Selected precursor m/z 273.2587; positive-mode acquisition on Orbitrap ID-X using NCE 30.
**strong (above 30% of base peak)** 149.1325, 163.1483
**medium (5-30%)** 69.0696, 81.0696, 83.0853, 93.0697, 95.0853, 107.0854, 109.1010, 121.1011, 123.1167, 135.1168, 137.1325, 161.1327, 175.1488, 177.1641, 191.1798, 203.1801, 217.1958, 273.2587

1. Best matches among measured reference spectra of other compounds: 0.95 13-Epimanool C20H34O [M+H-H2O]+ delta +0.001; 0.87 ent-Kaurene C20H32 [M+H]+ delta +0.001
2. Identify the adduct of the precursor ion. [M+H-2H2O]+
3. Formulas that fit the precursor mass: C20H36O2 (+3.3 ppm)
4. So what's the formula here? C20H36O2
5. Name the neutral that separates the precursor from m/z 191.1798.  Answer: C6H10
6. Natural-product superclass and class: Terpenoids / Diterpenoids
7. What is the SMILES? C=CC(C)(O)CCC1C(C)(O)CCC2C(C)(C)CCCC21C
8. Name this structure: Sclareol
9. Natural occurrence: Salvia sclarea, Cistus creticus and others
